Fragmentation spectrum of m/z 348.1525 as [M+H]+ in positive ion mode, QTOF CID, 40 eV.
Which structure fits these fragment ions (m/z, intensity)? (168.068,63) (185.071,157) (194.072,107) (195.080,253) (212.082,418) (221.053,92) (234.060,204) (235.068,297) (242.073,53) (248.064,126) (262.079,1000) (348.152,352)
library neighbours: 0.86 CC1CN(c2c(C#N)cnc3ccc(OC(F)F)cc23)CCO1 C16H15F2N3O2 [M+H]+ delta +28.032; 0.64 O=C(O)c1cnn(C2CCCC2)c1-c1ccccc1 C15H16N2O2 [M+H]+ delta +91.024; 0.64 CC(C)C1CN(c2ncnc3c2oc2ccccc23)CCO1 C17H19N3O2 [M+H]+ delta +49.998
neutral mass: 347.1445
formula: C18H19F2N3O2
precursor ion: C18H20F2N3O2+
fragments: 262.079 C13H10F2N3O+; 248.064 C12H8F2N3O+; 235.068 C12H9F2N2O+; 234.060 C12H8F2N2O+; 221.053 C11H7F2N2O+; 212.082 C12H10N3O+
smiles: CC(C)C1CN(c2c(C#N)cnc3ccc(OC(F)F)cc23)CCO1
